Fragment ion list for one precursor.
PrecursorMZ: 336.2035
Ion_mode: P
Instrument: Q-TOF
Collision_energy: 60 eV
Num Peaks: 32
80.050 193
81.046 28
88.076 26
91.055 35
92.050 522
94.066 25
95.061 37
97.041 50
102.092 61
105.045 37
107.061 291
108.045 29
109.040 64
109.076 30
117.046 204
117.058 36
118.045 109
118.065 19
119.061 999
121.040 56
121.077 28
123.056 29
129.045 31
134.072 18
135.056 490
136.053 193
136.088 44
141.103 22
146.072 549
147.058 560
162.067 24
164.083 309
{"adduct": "[M+H]+", "precursor_ion": "C16H26N5O3+", "fragments": "164.083 C8H10N3O+; 146.072 C8H8N3+; 135.056 C7H7N2O+; 119.061 C7H7N2+; 92.050 C6H6N+", "formula": "C16H25N5O3", "rdbe": "7", "smiles": "C(COC)N1CCCN(C(=O)c2cn[nH]c2C2CCNC2)CC1=O"}
